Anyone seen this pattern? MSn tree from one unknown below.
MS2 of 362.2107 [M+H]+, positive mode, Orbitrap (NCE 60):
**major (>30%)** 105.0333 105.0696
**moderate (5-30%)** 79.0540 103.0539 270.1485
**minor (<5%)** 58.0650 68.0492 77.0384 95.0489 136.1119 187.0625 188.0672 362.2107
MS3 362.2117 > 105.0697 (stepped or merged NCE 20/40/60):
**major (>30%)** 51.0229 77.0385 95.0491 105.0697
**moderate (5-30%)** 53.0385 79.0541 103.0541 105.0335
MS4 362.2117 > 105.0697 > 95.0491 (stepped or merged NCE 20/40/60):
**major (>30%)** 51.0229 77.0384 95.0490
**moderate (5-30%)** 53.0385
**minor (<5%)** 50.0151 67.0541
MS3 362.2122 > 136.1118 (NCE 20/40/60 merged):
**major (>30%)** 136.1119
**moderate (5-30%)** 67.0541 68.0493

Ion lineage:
C24H28NO2+ -(C16H19NO2)-> C8H9+
C24H28NO2+ -(C15H14O2)-> C9H14N+
- Chemical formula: C24H27NO2
- Predicted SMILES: O=C(OC1C2CCC1C1CN(CCc3ccccc3)CC12)c1ccccc1
